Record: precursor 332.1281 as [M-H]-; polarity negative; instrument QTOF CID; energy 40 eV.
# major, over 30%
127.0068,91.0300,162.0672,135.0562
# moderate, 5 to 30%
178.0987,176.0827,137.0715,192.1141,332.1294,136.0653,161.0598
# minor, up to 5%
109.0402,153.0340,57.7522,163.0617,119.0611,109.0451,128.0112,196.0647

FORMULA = C16H20ClN5O
SMILES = Cc1cc(O)nc(C(C)N2CCN(c3ncccc3Cl)CC2)n1
